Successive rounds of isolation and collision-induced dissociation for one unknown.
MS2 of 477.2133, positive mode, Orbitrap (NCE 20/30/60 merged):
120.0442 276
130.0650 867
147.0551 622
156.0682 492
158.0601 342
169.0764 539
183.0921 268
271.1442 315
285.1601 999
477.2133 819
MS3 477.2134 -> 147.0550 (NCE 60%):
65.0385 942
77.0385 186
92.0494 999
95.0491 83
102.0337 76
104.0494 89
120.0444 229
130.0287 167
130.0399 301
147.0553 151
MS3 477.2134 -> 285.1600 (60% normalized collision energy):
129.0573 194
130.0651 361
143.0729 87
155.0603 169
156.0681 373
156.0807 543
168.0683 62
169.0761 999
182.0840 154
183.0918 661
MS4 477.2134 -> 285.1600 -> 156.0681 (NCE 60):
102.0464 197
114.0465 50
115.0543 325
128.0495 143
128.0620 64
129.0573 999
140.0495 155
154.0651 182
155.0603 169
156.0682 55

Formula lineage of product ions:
C26H29N4O5+ -(C18H22N2O4)-> C8H7N2O+
C26H29N4O5+ -(C9H8N2O3)-> C17H21N2O2+ -(C7H13O2)-> C10H8N2+
Adduct: [M+H]+
Formula: C26H28N4O5
Class: Amino acids, peptides, and analogues
Smiles: COC(=O)C(CC1(O)c2ccccc2N2C(=O)C(CC(C)C)NC21)n1cnc2ccccc2c1=O
